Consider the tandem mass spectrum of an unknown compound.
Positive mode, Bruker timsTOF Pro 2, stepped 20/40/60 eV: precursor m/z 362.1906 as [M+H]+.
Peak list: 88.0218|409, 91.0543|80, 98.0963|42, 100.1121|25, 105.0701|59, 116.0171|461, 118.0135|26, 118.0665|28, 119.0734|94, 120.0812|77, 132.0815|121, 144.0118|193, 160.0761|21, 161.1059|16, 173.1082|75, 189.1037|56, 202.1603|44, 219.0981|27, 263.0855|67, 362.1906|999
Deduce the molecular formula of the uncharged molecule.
C19H27N3O2S
Molecular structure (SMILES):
CC1CCN(Cc2ccc(CNC(=O)CN3CSCC3=O)cc2)CC1
